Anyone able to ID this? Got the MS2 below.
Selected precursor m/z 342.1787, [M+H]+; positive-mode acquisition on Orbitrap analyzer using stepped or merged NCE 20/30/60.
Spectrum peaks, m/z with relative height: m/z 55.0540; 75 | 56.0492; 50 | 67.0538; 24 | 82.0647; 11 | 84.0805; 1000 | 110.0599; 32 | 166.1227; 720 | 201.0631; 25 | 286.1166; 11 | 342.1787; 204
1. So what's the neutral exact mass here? 341.1715
2. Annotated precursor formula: C17H23F3N3O+
3. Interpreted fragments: 166.1227 C10H16NO+, 84.0805 C5H10N+, 55.0540 C4H7+
4. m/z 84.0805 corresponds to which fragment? C5H10N+
5. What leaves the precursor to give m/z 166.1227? C7H7F3N2
6. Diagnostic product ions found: 84.0805 = tetrahydropyridinium (piperidine type)
7. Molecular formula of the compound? C17H22F3N3O
8. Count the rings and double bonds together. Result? 7
9. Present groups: amide, aniline nitrogen, pyridine, piperidine, trifluoromethyl
10. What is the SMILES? CN(c1ncccc1C(F)(F)F)C1CCCN(C(=O)CC2CC2)C1
